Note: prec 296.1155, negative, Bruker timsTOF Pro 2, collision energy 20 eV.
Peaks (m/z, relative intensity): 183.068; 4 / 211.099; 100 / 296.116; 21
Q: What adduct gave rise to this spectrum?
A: [M-H]-
Q: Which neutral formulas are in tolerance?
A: C15H15N5O2 (+0.7 ppm), C15H23NOS2 (+2.3 ppm), C10H18F3N5S (-2.4 ppm), C14H20ClN3O2 (-5.5 ppm); 26 CHNOPSFCl formulas within 10 ppm
Q: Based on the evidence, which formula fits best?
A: C15H15N5O2
Q: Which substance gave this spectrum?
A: N-[3-(4-ethyl-4H-1,2,4-triazol-3-yl)phenyl]-3-methyl-1,2-oxazole-5-carboxamide
Q: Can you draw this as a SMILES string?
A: CCn1cnnc1-c1cccc(NC(=O)c2cc(C)no2)c1
